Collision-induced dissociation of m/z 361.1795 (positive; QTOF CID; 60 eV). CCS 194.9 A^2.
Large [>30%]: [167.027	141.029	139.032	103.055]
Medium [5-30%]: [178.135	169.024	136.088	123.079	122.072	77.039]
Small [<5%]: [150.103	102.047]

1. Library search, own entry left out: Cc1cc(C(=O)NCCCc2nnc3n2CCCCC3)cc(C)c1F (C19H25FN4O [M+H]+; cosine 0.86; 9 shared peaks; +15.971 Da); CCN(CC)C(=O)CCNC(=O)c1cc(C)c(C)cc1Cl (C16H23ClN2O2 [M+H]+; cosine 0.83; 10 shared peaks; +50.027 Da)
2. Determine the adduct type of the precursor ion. [M+H]+
3. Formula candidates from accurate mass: C19H25ClN4O (+1.5 ppm), C18H25N4O2P (+2.0 ppm), C9H26ClFN10S (-3.6 ppm), C10H26F2N8S2 (+9.0 ppm); 68 CHNOPSFCl formulas within 10 ppm
4. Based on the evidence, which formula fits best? C19H25ClN4O
5. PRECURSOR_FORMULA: C19H26ClN4O+
6. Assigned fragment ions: 167.027 C9H8ClO+; 139.032 C8H8Cl+; 103.055 C8H7+
7. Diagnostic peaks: 77.039 = phenyl
8. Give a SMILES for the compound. O=C(NCCCc1nnc2n1CCCCC2)c1cc(C)c(Cl)cc1C
9. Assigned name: 4-chloro-2,5-dimethyl-N-(3-{5H,6H,7H,8H,9H-[1,2,4]triazolo[4,3-a]azepin-3-yl}propyl)benzamide
